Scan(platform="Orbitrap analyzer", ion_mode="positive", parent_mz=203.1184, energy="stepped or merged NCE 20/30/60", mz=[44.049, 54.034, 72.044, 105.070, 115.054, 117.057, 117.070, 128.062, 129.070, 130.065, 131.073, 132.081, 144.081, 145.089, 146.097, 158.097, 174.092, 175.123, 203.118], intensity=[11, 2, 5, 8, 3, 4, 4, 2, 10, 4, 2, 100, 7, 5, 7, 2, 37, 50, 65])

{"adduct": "[M+H]+", "formula": "C12H14N2O", "smiles": "O=C1CNCC2c3ccccc3CCN12", "name": "L-Praziquanamine"}
